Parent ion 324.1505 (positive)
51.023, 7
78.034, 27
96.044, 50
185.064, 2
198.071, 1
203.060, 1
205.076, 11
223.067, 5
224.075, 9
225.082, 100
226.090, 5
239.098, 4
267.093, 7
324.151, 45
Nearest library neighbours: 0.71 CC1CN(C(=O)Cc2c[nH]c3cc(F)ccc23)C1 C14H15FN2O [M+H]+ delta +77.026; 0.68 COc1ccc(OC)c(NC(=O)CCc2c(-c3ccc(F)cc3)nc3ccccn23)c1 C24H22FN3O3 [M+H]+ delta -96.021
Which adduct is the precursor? [M+H]+
Proposed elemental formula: C19H18FN3O
Predicted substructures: amide; benzene ring; pyridine; imidazole; aryl fluoride
Proposed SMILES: O=C(CCc1c(-c2ccc(F)cc2)nc2ccccn12)NC1CC1
Which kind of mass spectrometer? Orbitrap ID-X, MSn scans merged into one pseudo-MS2
CE: NCE 20/40/45/60 merged
